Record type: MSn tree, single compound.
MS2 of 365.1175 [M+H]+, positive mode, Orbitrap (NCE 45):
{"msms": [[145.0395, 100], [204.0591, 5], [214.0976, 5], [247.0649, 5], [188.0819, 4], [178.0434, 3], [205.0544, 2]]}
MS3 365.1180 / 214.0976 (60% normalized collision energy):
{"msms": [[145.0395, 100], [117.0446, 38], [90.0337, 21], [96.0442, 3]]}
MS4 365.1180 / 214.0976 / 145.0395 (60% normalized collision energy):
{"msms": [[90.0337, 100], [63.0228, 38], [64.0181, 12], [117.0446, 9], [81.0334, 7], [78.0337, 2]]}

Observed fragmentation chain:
C18H17N6OS+, minus C6H5N3S gives C12H12N3O+, minus C4H7N gives C8H5N2O+
{"formula": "C18H16N6OS", "smiles": "C(=O)(c1cnc2ccccn12)N1CCN(c2ncnc3ccsc23)CC1"}
